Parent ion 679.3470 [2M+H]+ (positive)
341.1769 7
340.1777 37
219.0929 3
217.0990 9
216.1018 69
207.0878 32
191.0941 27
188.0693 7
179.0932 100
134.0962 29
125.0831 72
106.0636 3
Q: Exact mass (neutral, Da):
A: 339.1695
Q: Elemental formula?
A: C18H21N5O2
Q: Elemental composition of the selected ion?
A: C36H43N10O4+
Q: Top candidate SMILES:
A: CCc1cccc(N2CC(C(=O)N3CCCn4ncnc43)CC2=O)c1
Q: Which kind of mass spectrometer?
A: Bruker timsTOF Pro 2
Q: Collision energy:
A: 60 eV
Q: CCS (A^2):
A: 259.6
